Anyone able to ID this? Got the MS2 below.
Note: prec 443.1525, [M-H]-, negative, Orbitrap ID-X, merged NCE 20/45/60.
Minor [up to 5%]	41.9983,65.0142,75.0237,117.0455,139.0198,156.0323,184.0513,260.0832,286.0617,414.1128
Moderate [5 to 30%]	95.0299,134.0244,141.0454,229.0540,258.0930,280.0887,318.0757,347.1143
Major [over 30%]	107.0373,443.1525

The [M-H]- assignment implies a neutral mass of 443.1525 + 1.0073 = 444.1598 Da.
Mass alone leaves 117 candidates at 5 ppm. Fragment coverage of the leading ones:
C25H21FN4O3 0.0 ppm, 100%
C16H23F2N8O3P -0.2 ppm, 98%
C15H19F3N10O3 +0.9 ppm, 100%
Fragment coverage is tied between C25H21FN4O3 and C15H19F3N10O3; the assignment is C25H21FN4O3 (0.0 ppm, RDBE 17).
Fragment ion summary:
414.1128 C23H15FN4O3-, loss of C2H5
347.1143 C19H15N4O3-, loss of C6H5F
318.0757 C17H10N4O3-, loss of C8H10F
280.0887 C16H11FN3O-, loss of C9H9NO2
229.0540 C11H6FN4O-, loss of C14H14O2
141.0454 C9H5N2-, loss of C16H15FN2O3
134.0244 C7H4NO2-, loss of C18H16FN3O
95.0299 C6H4F-, loss of C19H16N4O3
Which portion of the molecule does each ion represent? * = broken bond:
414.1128 *Oc1ccc(NC(=O)c2cnn(-c3ccccc3)c2NC(=O)c2ccccc2F)cc1
347.1143 *C(=O)Nc1c(C(=O)Nc2ccc(OCC)cc2)cnn1-c1ccccc1
318.0757 *Oc1ccc(NC(=O)c2cnn(-c3ccccc3)c2NC(*)=O)cc1
280.0887 *c1cnn(-c2ccccc2)c1NC(=O)c1ccccc1F
The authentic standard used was N-(4-ethoxyphenyl)-5-[(2-fluorobenzoyl)amino]-1-phenyl-1H-pyrazole-4-carboxamide, C25H21FN4O3, SMILES CCOc1ccc(NC(=O)c2cnn(-c3ccccc3)c2NC(=O)c2ccccc2F)cc1.
